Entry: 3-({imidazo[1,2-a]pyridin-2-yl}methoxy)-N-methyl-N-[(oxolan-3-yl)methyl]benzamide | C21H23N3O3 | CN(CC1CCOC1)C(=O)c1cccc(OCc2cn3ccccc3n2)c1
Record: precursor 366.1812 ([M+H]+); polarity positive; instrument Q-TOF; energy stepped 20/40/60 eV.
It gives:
78.035	4
105.046	21
131.061	100
195.093	6
223.088	11
234.079	4
251.082	31
366.182	88
